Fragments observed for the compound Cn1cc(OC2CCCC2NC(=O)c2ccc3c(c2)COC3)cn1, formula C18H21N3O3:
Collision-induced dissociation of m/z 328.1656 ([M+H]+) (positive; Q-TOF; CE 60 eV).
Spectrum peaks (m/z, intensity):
65.0396:2 C5H5+
90.0466:2 C7H6+
91.0546:100 C7H7+
99.0556:2 C4H7N2O+
119.0496:44 C8H7O+
147.0445:7 C9H7O2+
Ion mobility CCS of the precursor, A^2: 182.2
